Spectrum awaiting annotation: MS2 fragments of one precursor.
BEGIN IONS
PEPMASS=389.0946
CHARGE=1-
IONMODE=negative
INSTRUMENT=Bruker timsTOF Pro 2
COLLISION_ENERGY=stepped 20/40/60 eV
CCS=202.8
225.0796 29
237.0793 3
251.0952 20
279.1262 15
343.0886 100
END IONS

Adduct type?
[M+HCOO]-
Formula:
C15H21ClN2O3S
Please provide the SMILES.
O=C(CN1CCS(=O)(=O)CC1)NCCCc1ccc(Cl)cc1
